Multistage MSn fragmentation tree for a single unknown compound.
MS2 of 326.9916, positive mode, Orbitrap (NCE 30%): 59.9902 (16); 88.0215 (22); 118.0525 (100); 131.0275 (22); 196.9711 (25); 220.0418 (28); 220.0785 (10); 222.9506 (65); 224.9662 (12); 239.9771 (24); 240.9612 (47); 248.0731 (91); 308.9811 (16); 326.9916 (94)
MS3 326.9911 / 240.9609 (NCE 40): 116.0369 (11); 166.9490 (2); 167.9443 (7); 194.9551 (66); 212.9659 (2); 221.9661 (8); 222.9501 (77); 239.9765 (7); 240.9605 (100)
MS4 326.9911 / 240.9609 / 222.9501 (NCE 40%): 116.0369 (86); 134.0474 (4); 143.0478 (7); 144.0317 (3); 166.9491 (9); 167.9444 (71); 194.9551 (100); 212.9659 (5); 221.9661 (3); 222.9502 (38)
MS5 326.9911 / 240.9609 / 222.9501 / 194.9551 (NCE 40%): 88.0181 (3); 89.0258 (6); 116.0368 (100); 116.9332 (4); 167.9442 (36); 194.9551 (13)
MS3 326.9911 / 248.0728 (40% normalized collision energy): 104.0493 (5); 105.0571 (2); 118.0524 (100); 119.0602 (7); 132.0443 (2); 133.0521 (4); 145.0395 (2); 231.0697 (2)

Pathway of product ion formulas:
C11H12BrN4OS+, minus Br gives C11H12N4OS+
adduct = [M+H]+
formula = C11H11BrN4OS
class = Thioethers / Aryl thioethers
smiles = CCSc1nc(=O)c(-c2cc(Br)ccc2N)n[nH]1
